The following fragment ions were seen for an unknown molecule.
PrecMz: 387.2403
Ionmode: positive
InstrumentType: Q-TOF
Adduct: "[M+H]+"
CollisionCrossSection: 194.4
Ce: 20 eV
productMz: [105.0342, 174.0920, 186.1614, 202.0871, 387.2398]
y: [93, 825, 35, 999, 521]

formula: C21H30N4O3
smiles: CC(C)NC(=O)CN1CCN(C(=O)C2CCCN2C(=O)c2ccccc2)CC1
